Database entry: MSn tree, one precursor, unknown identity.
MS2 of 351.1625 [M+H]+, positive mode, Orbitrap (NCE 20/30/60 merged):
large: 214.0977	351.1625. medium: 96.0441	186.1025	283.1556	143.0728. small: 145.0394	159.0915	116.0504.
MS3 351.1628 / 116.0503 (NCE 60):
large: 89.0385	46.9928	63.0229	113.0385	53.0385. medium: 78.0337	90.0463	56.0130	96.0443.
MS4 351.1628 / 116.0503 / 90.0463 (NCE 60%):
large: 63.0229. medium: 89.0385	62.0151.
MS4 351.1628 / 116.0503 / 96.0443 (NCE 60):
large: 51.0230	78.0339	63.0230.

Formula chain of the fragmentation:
C17H21F2N4O2+, minus C12H14FN3O gives C5H7FNO+, minus FH gives C5H6NO+
1. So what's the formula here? C17H20F2N4O2
2. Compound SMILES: CC(C)c1c(C(=O)N2CCC(OC(F)F)C2)cnn1-c1ccccn1
